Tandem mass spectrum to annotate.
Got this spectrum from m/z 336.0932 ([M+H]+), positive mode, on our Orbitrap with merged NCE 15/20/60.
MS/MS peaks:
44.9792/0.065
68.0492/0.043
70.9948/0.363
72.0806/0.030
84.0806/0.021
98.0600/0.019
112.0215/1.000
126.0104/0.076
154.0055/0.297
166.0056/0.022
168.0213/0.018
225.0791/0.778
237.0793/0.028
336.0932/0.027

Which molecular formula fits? C16H18ClN3OS. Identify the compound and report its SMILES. Cc1ncc(CNc2ccc(Cl)cc2C(=O)N2CCCC2)s1.
